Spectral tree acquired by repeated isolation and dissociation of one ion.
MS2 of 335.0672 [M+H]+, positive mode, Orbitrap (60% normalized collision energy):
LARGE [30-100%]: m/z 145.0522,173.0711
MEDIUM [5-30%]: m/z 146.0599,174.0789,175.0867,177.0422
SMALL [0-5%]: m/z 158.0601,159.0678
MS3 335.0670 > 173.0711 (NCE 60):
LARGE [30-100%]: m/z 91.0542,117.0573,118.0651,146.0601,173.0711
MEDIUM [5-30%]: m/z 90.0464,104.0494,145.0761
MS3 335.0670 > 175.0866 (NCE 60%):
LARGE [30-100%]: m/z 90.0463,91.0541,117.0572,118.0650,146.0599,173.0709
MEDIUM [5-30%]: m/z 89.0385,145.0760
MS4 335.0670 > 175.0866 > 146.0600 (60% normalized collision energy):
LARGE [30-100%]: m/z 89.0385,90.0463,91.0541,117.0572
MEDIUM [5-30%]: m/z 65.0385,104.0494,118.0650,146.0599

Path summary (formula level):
C13H14F3N2O3S+ -(C3H5F3O2S)-> C10H9N2O+
C13H14F3N2O3S+ -(C3H3F3O2S)-> C10H11N2O+ -(CH3N)-> C9H8NO+
formula: C13H13F3N2O3S
smiles: O=S(=O)(CCC(F)(F)F)NCc1cncc(-c2ccco2)c1
